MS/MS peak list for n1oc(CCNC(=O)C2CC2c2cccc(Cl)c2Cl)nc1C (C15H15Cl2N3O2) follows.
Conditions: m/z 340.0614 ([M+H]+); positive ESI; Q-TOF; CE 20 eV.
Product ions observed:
99.0561  26 (C4H7N2O+)
111.0559  353 (C5H7N2O+)
128.0825  140 (C5H10N3O+)
177.0102  41 (C10H6ClO+)
178.0184  672
212.9872  999 (C10H7Cl2O+)
230.0140  824 (C10H10Cl2NO+)
322.0522  54 (C15H14Cl2N3O+)
340.0622  262 (C15H16Cl2N3O2+)
